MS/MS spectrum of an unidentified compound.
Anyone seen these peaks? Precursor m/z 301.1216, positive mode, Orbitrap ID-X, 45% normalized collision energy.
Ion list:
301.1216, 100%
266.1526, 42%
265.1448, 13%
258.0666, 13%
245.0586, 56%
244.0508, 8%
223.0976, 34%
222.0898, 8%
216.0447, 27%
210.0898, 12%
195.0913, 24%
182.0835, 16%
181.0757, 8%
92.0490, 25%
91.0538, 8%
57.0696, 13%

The [M+H]+ assignment implies a neutral mass of 301.1216 - 1.0073 = 300.1143 Da.
Only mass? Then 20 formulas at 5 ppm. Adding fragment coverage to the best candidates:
C16H17ClN4 +0.5 ppm, 100%
C11H14F2N6O2 -1.0 ppm, 78%
C8H21ClN6O2S +2.7 ppm, 89%
C14H13FN6O +2.8 ppm, 82%
The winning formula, C16H17ClN4, shows a +0.5 ppm deviation and RDBE 10.
Can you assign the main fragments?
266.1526 C16H18N4+, loss of a chlorine radical (Cl)
265.1448 C16H17N4+, loss of hydrogen chloride (ClH)
258.0666 C13H11ClN4+, loss of C3H7
245.0586 C12H10ClN4+, loss of butene (C4H8)
223.0976 C13H11N4+, loss of C3H7Cl
210.0898 C12H10N4+, loss of C4H8Cl
57.0696 C4H9+, loss of C12H9ClN4; butyl cation
Bond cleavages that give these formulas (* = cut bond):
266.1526 *c1cc2nn(-c3ccc(CCCC)cc3)nc2cc1N
265.1448 *c1cc2nn(-c3ccc(CCCC)cc3)nc2cc1N
258.0666 *Cc1ccc(-n2nc3cc(N)c(Cl)cc3n2)cc1
245.0586 *c1ccc(-n2nc3cc(N)c(Cl)cc3n2)cc1
We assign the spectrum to 2-(4-butylphenyl)-6-chloro-2H-1,2,3-benzotriazol-5-amine, formula C16H17ClN4, SMILES CCCCc1ccc(-n2nc3cc(N)c(Cl)cc3n2)cc1.
